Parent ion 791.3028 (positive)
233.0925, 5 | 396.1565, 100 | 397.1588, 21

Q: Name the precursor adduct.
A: [2M+H]+
Q: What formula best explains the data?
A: C21H21N3O5
Q: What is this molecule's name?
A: 1-(2,3-dihydro-1,4-benzodioxin-6-yl)-5-oxo-N-{5H,7H,8H-pyrano[4,3-b]pyridin-3-yl}pyrrolidine-3-carboxamide
Q: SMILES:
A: O=C(Nc1cnc2c(c1)COCC2)C1CC(=O)N(c2ccc3c(c2)OCCO3)C1
Q: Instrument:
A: Bruker timsTOF Pro 2
Q: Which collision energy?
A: 40 eV
Q: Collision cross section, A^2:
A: 272.2
